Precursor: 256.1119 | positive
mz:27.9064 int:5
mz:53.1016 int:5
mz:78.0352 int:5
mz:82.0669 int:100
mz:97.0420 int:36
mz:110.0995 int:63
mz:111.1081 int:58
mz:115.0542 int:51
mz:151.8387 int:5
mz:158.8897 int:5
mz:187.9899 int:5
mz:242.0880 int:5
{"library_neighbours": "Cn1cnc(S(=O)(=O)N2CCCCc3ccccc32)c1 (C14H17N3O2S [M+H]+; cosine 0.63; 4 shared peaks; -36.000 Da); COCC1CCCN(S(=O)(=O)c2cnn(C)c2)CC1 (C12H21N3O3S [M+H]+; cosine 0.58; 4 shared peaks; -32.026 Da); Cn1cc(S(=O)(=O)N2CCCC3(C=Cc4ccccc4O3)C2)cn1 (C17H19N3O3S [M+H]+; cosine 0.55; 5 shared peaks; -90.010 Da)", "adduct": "[M+H-CH3OH]+", "candidate_formulas": "C12H18F5NO (-0.1 ppm), C20H17NO (-0.6 ppm), C12H21N3O3S (+1.7 ppm), C9H22FN3O4S (-2.3 ppm), C10H18FN7S (-7.0 ppm); 26 CHNOPSFCl formulas within 10 ppm", "formula": "C12H21N3O3S", "precursor_ion": "C11H18N3O2S+", "fragments": "82.0669 C5H8N+", "smiles": "COCC1CCCN(S(=O)(=O)c2ccnn2C)CC1", "instrument": "Bruker timsTOF Pro 2", "collision_energy": "60 eV", "ccs": "149.2"}
